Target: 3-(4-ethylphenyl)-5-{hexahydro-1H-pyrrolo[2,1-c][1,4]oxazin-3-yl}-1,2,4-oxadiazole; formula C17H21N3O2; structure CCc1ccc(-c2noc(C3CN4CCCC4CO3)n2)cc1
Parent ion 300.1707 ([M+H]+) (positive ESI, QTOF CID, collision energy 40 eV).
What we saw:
84.082 <4>
96.081 <100>
98.097 <25>
126.092 <37>
173.072 <2>
